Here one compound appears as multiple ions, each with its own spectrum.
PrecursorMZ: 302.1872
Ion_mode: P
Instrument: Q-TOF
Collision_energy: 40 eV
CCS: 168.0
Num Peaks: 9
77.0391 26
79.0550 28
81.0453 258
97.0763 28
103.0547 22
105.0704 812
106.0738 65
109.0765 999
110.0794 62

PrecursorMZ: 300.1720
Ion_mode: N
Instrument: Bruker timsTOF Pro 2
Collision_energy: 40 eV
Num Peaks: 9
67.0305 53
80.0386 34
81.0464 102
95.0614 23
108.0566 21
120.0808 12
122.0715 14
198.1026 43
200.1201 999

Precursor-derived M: 301.1799 from 302.1872 as [M+H]+, 301.1793 from 300.1720 as [M-H]-.
{"formula": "C17H23N3O2", "fragments": "from the [M-H]- precursor, 200.1201 C12H14N3-, 198.1026 C12H12N3-, 81.0464 C4H5N2-, 80.0386 C4H4N2-, 67.0305 C3H3N2-", "name": "3-{[(1-ethyl-1H-imidazol-2-yl)methyl][(3-methylphenyl)methyl]amino}propanoic acid", "smiles": "CCn1ccnc1CN(CCC(=O)O)Cc1cccc(C)c1"}
